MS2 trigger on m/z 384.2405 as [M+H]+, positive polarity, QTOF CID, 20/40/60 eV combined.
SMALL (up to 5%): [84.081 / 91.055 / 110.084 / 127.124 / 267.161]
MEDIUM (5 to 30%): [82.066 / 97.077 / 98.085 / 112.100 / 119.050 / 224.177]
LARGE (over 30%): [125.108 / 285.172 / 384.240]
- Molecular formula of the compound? C21H29N5O2
- Write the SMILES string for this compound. C(C)(C(=O)N1CCCC1)N1CCN(Cc2noc(-c3ccccc3C)n2)CC1
- What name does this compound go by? 2-(4-{[5-(2-methylphenyl)-1,2,4-oxadiazol-3-yl]methyl}piperazin-1-yl)-1-(pyrrolidin-1-yl)propan-1-one
